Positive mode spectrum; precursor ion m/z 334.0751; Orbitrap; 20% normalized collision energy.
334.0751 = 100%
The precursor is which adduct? [M+H]+
Provide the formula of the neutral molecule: C16H13ClFN3O2
